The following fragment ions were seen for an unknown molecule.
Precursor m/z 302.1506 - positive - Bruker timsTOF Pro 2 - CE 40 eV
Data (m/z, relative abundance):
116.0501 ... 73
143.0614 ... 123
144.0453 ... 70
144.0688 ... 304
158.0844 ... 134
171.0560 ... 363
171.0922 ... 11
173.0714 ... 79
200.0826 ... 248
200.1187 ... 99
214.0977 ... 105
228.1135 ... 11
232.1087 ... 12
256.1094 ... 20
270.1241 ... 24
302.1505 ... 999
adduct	[M+H]+
precursor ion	C16H20N3O3+
formula	C16H19N3O3
smiles	COCC1CN(C(=O)c2ccc(-n3ccnc3)cc2)CCO1
